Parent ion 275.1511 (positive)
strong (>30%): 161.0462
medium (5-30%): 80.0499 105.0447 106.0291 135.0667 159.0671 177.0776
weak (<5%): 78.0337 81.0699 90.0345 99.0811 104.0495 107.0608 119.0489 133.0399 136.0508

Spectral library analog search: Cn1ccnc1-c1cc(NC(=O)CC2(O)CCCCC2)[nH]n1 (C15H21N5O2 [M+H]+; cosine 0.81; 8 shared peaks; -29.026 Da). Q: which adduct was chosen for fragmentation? [M+H]+. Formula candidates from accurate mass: C9H21F3N4S (-0.3 ppm), C6H20ClFN8O (+2.0 ppm), C14H18N4O2 (+3.1 ppm), C9H19ClN8 (+6.2 ppm); 13 CHNOPSFCl formulas within 10 ppm. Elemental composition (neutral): C14H18N4O2. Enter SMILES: O=C(CC1(O)CCCCC1)Nc1ccc2[nH]nnc2c1. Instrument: Bruker timsTOF Pro 2. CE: 40 eV. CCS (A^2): 171.1.
